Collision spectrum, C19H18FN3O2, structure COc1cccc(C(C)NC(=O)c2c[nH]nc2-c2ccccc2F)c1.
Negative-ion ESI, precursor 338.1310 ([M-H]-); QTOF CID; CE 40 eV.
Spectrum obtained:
peaks = [(161.052, 100, "C9H6FN2-"), (183.045, 41), (168.033, 20, "C10H4N2O-"), (141.046, 12, "C9H5N2-"), (160.034, 9), (303.102, 8, "C18H13N3O2-"), (155.049, 5), (288.078, 5, "C17H10N3O2-"), (302.094, 4, "C18H12N3O2-"), (133.046, 4), (202.043, 3, "C10H5FN3O-"), (114.036, 3), (318.123, 3, "C19H16N3O2-")]
Ion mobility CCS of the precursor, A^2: 182.0
